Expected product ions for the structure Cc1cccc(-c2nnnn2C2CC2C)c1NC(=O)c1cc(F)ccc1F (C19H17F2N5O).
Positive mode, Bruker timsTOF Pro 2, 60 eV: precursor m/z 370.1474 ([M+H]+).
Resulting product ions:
89.040 (4), 113.021 (67), 116.050 (4), 131.061 (2), 141.016 (100), 208.057 (6), 255.074 (3)
Ion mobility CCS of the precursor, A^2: 182.8
